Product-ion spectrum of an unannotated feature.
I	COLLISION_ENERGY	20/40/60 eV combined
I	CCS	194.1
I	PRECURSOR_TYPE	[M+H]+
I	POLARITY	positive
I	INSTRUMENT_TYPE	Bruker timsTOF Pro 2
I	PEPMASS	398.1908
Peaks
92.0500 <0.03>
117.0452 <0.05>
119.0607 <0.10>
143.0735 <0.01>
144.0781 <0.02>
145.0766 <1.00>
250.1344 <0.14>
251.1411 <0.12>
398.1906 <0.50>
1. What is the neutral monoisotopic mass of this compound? 397.1824
2. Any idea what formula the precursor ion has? C22H28N3O2S+
3. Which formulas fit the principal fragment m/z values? 250.1344 C16H16N3+, 145.0766 C9H9N2+, 119.0607 C7H7N2+, 117.0452 C7H5N2+, 92.0500 C6H6N+
4. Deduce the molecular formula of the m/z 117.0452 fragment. C7H5N2+
5. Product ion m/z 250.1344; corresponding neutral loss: C6H12O2S
6. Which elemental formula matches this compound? C22H27N3O2S
7. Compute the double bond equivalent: 11
8. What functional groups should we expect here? sulfone, aniline nitrogen, benzene ring, pyridine, imidazole
9. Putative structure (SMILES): c1ccc(CS(=O)(=O)C2CCCCC2)cc1NCc1cn2c(C)cccc2n1
